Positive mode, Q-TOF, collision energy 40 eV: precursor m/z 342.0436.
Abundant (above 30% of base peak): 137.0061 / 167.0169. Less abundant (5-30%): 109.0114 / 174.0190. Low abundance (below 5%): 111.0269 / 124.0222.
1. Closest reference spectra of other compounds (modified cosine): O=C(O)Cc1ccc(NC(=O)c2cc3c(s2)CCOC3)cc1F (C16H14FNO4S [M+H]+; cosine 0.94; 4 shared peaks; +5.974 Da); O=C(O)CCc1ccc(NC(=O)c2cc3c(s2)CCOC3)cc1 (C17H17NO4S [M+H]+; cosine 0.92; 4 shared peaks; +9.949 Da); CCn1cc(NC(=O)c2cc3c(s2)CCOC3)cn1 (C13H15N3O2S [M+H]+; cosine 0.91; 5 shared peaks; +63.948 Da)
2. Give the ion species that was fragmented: [M+H]+
3. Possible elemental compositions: C15H13F2NO2S2 (+2.2 ppm), C10H16NO8PS (+8.5 ppm), C9H14Cl2FN7S (-8.6 ppm); 107 CHNOPSFCl formulas within 10 ppm
4. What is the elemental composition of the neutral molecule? C15H13F2NO2S2
5. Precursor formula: C15H14F2NO2S2+
6. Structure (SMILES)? O=C(Nc1ccc(SC(F)F)cc1)c1cc2c(s1)CCOC2
